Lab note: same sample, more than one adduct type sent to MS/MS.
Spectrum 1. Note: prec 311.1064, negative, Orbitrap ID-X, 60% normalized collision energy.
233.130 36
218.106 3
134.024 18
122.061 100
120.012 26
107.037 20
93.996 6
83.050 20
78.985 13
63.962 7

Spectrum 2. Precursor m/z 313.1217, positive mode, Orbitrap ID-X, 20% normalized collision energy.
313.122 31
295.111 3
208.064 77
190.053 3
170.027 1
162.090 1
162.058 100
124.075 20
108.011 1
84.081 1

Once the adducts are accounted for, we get 312.1137 from 311.1064 as [M-H]-; 312.1144 from 313.1217 as [M+H]+.
Which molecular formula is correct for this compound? C14H20N2O4S. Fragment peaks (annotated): from the [M+H]+ precursor, 162.058 C6H12NO2S+; 124.075 C7H10NO+. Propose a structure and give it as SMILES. COc1ccccc1NC(=O)C1CCCN(S(C)(=O)=O)C1.
